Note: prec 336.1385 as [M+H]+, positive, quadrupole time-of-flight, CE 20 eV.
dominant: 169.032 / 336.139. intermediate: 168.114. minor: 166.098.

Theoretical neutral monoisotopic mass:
335.1304
Formulas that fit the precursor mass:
C16H18F5NO (+1.1 ppm), C16H21N3O3S (+2.6 ppm), C16H24ClF2NS (+7.8 ppm); 59 CHNOPSFCl formulas within 10 ppm
Empirical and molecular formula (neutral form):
C16H21N3O3S
Annotated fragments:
169.032 C8H9O2S+; 168.114 C8H14N3O+
What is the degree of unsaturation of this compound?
8
Structure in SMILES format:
COC(=O)c1cc(CN2CCC(c3noc(C)n3)CC2)c(C)s1
